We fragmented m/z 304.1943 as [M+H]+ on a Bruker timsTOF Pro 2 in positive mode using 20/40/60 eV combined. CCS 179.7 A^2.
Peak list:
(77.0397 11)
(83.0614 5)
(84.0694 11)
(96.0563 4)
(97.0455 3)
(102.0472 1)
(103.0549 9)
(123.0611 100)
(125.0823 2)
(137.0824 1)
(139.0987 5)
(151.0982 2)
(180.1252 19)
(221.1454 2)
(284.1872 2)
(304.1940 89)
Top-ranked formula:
C16H22FN5
Can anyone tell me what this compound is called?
1-[(4-fluoro-3-methylphenyl)methyl]-4-[(5-methyl-1H-1,2,4-triazol-3-yl)methyl]piperazine
Any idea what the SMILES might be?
Cc1nc(CN2CCN(Cc3ccc(F)c(C)c3)CC2)n[nH]1
